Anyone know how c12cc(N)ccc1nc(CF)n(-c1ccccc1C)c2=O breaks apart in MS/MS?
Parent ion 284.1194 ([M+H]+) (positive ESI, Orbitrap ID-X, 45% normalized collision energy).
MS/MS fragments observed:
{151.0666, 100%}
{146.0600, 92%}
{284.1204, 36%}
{91.0541, 20%}
{249.0903, 16%}
{264.1139, 14%}
{92.0493, 14%}
{176.0621, 8%}
{150.0713, 7%}
{130.0651, 6%}
{110.0599, 6%}
{223.1111, 6%}
